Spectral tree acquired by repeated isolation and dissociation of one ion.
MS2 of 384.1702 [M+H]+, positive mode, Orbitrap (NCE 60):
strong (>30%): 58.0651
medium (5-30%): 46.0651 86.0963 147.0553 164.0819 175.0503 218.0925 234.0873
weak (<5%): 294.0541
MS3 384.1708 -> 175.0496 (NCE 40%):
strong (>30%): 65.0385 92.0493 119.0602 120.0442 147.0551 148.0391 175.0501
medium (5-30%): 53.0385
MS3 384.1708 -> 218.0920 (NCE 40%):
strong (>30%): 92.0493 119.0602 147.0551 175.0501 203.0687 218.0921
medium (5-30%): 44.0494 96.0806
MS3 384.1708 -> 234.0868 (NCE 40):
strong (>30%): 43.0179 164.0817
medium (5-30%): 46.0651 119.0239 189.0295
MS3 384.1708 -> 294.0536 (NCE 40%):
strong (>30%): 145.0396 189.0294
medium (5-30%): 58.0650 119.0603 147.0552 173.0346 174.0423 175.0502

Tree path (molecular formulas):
C16H26N5O4S+ -(C4H14N2)-> C12H12N3O4S+
Which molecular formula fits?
C16H25N5O4S
Tentative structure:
N(C)(C)C(=O)c1cn[nH]c1-c1cc(S(=O)(=O)NCCCN(C)C)c(C)o1
Putative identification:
5-(4-{[3-(DIMETHYLAMINO)PROPYL]SULFAMOYL}-5-METHYLFURAN-2-YL)-N,N-DIMETHYL-1H-PYRAZOLE-4-CARBOXAMIDE
